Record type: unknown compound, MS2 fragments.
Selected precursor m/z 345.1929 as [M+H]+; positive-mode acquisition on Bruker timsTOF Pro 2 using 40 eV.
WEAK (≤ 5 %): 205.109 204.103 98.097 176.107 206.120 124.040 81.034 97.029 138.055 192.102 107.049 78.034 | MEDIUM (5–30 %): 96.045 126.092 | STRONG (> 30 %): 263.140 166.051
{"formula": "C18H24N4O3", "smiles": "CC(=O)NCc1ccc(C(=O)N2CCCCC2Cn2cc(C)cn2)o1"}
